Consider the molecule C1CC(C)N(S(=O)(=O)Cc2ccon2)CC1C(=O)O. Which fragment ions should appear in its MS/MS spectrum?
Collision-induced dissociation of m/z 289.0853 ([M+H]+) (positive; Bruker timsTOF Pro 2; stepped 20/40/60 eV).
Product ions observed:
Strong (>30%): m/z 126.092 [C7H12NO+]	271.075 [C11H15N2O4S+]
Medium (5-30%): m/z 79.054 [C6H7+]	81.071 [C6H9+]	82.030 [C4H4NO+]	82.065 [C5H8N+]	98.024 [C4H4NO2+]	109.065 [C7H9O+]	128.072 [C6H10NO2+]	145.992 [C4H4NO3S+]	207.114
Weak (<5%): m/z 96.083 [C6H10N+]
CCS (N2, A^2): 153.3
